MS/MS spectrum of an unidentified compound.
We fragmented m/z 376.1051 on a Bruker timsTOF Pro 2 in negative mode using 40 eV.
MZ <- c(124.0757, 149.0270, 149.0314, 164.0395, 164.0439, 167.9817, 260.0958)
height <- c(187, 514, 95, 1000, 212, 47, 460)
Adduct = [M+HCOO]-
Formula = C12H20F3NO4S
Smiles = O=S(=O)(CC1CCOC1)N1CCC(C(O)C(F)(F)F)CC1
Name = 2,2,2-trifluoro-1-{1-[(oxolan-3-yl)methanesulfonyl]piperidin-4-yl}ethan-1-ol
